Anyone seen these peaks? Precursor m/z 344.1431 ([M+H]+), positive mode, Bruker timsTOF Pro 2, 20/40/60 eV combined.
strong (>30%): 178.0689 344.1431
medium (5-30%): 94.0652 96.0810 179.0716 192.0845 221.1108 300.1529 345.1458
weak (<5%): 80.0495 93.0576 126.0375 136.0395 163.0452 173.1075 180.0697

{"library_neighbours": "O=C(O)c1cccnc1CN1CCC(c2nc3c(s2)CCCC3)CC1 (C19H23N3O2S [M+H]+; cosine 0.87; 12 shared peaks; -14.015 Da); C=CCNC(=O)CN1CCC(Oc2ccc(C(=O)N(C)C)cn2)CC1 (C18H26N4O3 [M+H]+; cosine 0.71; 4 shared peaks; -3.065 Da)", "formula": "C18H21N3O2S", "precursor_ion": "C18H22N3O2S+", "fragments": "300.1529 C17H22N3S+; 221.1108 C12H17N2S+; 192.0845 C11H14NS+; 178.0689 C10H12NS+; 96.0810 C6H10N+", "groups": "carboxylic acid; tertiary amine; pyridine; piperidine; thiazole", "smiles": "O=C(O)c1cccnc1CN1CCC(c2nc3c(s2)CCC3)CC1"}
